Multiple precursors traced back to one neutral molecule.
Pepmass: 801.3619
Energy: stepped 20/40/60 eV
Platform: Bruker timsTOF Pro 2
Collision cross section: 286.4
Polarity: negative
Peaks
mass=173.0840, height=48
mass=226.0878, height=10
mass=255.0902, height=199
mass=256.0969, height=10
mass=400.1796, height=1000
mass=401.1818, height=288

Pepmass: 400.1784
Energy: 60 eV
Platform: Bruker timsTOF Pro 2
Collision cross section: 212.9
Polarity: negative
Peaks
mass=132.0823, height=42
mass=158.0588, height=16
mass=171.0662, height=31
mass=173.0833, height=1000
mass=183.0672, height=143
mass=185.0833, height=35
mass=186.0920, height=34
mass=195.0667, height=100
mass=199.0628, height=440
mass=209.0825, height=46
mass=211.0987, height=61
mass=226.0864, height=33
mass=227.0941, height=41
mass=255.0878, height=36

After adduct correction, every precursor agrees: 401.1846 from 801.3619 as [2M-H]-; 401.1857 from 400.1784 as [M-H]-.
So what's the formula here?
C23H23N5O2
Which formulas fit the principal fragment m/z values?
from the [M-H]- precursor, 211.0987 C12H11N4-; 199.0628 C10H7N4O-; 195.0667 C11H7N4-; 183.0672 C10H7N4-; 173.0833 C9H9N4-
What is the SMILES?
Cc1c(-c2ccncc2)n[nH]c1NC(=O)C1CC(=O)N(c2ccc3c(c2)CCC3)C1
Putative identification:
1-(2,3-dihydro-1H-inden-5-yl)-N-[4-methyl-3-(pyridin-4-yl)-1H-pyrazol-5-yl]-5-oxopyrrolidine-3-carboxamide
